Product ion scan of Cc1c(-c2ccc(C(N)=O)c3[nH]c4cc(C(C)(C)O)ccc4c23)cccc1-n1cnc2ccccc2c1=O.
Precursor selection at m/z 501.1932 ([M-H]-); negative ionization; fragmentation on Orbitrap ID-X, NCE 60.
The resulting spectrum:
41.998=5[CNO-] 145.040=4[C8H5N2O-] 414.160=2[C28H20N3O-] 438.159=2[C30H20N3O-] 440.175=100[C30H22N3O-] 442.154=29[C29H20N3O2-] 456.170=15[C30H22N3O2-] 458.186=38[C30H24N3O2-] 465.170=6[C31H21N4O-] 467.150=3[C30H19N4O2-] 483.181=10[C31H23N4O2-]
